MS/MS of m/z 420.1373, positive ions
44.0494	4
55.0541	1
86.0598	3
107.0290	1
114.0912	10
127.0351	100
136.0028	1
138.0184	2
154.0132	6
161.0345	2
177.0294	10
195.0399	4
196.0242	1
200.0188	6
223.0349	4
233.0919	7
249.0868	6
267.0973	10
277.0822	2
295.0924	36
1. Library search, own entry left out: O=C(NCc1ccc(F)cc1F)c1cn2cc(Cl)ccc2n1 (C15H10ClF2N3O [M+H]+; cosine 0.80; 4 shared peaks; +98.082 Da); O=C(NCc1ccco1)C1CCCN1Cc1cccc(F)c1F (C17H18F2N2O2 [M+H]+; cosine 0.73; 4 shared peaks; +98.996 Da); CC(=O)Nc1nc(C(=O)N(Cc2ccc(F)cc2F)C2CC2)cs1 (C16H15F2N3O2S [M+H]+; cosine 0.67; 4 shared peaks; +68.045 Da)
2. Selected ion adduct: [M+H]+
3. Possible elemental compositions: C14H23FN7O3PS (-1.1 ppm), C15H23ClFN7O2S (-1.5 ppm), C20H19F2N3O5 (+1.8 ppm), C24H22NO4P (+3.3 ppm), C20H23Cl2N5O (+4.9 ppm); 92 CHNOPSFCl formulas within 5 ppm
4. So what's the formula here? C20H19F2N3O5
5. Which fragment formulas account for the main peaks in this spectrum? 233.0919 C12H13N2O3+; 177.0294 C8H5N2O3+; 114.0912 C6H12NO+
6. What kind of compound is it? Organoheterocyclic compounds > Pyridines and derivatives > Pyridinecarboxylic acids and derivatives
7. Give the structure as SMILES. CC1CCOC2Cn3cc(C(=O)NCc4ccc(F)cc4F)c(=O)c(O)c3C(=O)N12
8. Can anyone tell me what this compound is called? Dolutegravir
9. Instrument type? Orbitrap ID-X
10. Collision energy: NCE 60%
